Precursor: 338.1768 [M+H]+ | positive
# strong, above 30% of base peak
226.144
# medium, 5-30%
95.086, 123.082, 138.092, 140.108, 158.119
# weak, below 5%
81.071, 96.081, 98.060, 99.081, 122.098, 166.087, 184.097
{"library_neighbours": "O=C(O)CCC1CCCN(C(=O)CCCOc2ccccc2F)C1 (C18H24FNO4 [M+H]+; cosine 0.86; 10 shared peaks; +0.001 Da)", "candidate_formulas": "C18H24FNO4 (+1.7 ppm), C16H26F3NOS (+2.4 ppm), C16H29F2NS2 (-4.2 ppm), C21H23NO3 (+5.1 ppm), C11H21F2N7O3 (+6.3 ppm); 34 CHNOPSFCl formulas within 10 ppm", "formula": "C18H24FNO4", "smiles": "O=C(O)CCC1CCN(C(=O)CCCOc2ccc(F)cc2)CC1", "name": "3-{1-[4-(4-fluorophenoxy)butanoyl]piperidin-4-yl}propanoic acid", "instrument": "Bruker timsTOF Pro 2", "collision_energy": "40 eV", "ccs": "187.0"}
